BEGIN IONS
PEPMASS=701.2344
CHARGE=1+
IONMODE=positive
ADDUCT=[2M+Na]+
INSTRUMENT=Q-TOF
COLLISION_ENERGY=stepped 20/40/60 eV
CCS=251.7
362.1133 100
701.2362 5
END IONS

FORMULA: C13H20F3N3O2S
RDBE: 4
